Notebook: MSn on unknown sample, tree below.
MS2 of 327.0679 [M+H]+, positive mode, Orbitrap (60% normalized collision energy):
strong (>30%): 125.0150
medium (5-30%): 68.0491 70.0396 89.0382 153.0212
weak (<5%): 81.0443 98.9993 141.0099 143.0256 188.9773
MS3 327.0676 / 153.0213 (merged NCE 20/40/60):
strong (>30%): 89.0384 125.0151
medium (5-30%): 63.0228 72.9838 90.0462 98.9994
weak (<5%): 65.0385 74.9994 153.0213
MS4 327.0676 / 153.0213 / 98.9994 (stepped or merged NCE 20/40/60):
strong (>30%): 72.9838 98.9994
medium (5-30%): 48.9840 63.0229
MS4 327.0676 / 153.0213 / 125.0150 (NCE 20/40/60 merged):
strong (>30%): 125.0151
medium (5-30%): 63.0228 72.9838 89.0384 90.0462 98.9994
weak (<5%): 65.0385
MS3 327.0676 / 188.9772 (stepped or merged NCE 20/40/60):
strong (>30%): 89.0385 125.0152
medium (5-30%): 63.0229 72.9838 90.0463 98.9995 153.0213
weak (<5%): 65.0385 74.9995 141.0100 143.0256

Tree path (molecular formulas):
C13H16ClN4O2S+, minus C6H10N4 gives C7H6ClO2S+
Based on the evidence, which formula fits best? C13H15ClN4O2S
Translate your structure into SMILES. c1(S(=O)(=O)N2CCC(n3ccnn3)C2)cc(Cl)ccc1C
